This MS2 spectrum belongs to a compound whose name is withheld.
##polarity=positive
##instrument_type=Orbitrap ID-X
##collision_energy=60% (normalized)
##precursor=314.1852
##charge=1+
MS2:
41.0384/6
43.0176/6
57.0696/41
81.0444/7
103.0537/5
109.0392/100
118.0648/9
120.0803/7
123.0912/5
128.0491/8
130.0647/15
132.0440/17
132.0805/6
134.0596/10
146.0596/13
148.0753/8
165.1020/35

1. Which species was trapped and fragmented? [M+H]+
2. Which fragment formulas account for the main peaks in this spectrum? 165.1020 C9H13N2O+, 132.0440 C8H6NO+, 130.0647 C9H8N+, 109.0392 C5H5N2O+, 57.0696 C4H9+
3. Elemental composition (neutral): C18H23N3O2
4. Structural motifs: amide, alcohol, benzene ring, pyrazole
5. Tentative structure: Cn1nc(C(C)(C)C)cc1C(=O)N1CC(CO)c2ccccc21
